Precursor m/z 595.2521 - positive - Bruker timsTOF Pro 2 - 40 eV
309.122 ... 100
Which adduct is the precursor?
[2M+Na]+
Neutral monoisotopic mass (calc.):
286.1317
Formula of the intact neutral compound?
C16H18N2O3
Can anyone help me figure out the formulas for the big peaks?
309.122 C16H18N2NaO3+
